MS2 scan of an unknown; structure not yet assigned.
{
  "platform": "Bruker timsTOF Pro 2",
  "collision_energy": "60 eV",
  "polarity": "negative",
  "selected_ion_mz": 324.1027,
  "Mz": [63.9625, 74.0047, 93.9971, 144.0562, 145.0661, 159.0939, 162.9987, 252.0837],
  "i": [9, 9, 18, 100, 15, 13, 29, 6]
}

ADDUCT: [M-H]-
PRECURSOR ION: C14H18N3O4S-
FRAGMENTS: 162.9987 C7H3N2OS-; 159.0939 C10H11N2-; 93.9971 CH4NO2S-
FORMULA: C14H19N3O4S
RDBE: 7
GROUPS: carboxylic acid; sulfonamide; benzene ring; pyrazole
SMILES: CC(C)n1ncc2cc(S(=O)(=O)N(C)CCC(=O)O)ccc21
NAME: 3-[N-methyl-1-(propan-2-yl)-1H-indazole-5-sulfonamido]propanoic acid
